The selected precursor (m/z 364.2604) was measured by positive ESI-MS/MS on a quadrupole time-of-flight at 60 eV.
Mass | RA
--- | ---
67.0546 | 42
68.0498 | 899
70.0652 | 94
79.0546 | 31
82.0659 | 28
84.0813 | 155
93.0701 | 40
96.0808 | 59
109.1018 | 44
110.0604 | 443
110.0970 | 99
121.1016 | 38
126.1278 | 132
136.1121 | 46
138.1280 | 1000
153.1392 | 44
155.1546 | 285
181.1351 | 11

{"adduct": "[M+H]+", "formula": "C20H33N3O3", "smiles": "Cc1noc(C)c1CN1CCCCC1C1CCCN1C(=O)OC(C)(C)C"}
